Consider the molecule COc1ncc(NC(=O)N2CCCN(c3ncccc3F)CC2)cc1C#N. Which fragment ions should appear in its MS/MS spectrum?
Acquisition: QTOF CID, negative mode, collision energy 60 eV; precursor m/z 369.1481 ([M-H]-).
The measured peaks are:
88.006; 41 [C5N2-] / 91.030; 89 [C5H3N2-] / 111.036; 1000 [C5H4FN2-] / 117.046; 287 [C7H5N2-] / 118.040; 127 [C6H4N3-] /
129.045; 58 [C8H5N2-] / 130.041; 39 [C7H4N3-] / 131.012; 87 / 132.020; 90 [C6H2N3O-] / 133.028; 311 /
137.052; 63 [C7H6FN2-] / 144.020; 159 [C7H2N3O-] / 145.041; 88 / 158.035; 71 [C8H4N3O-] / 159.007; 115 /
160.015; 890 [C7H2N3O2-] / 172.051; 158 [C9H6N3O-] / 186.067; 109 [C10H8N3O-]
Ion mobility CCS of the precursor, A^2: 203.4
